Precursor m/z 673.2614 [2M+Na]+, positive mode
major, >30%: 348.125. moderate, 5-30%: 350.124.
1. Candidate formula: C16H23NO4S
2. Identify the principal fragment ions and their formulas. 348.125 C16H23NNaO4S+
3. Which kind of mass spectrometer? Bruker timsTOF Pro 2
4. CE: stepped 20/40/60 eV
5. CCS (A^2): 281.5
